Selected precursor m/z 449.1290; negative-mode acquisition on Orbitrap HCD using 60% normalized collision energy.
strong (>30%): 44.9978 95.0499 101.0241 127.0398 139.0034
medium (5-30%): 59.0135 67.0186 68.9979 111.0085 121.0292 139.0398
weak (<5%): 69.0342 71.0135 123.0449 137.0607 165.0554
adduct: [M+HCOO]-
formula: C17H24O11
np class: Terpenoids / Monoterpenoids / Iridoids monoterpenoids
smiles: COC(=O)C1=COC(OC2OC(CO)C(O)C(O)C2O)C2C(C)CC(=O)C12O
name: Hastatoside
